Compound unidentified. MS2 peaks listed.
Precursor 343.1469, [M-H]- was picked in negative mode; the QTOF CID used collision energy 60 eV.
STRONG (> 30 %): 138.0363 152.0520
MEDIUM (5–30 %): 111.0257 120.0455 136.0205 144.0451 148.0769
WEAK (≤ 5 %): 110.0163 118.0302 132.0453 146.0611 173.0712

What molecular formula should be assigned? C19H21FN2O3. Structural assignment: COc1ccc(C(C)NC(=O)c2cc3c([nH]c2=O)CCCC3)cc1F.
